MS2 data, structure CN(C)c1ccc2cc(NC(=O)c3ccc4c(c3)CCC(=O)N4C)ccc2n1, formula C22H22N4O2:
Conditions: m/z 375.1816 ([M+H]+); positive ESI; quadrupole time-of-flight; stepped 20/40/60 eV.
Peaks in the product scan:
**INTENSE [over 30%]** 188.071 [C11H10NO2+]; 375.182 [C22H23N4O2+]
**MODERATE [5 to 30%]** 160.076 [C10H10NO+]
**FAINT [up to 5%]** 117.058 [C8H7N+]; 132.081 [C9H10N+]; 142.065 [C10H8N+]; 146.060 [C9H8NO+]; 172.087 [C10H10N3+]; 187.111; 189.102; 214.098 [C12H12N3O+]
Ion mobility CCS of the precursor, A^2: 205.3
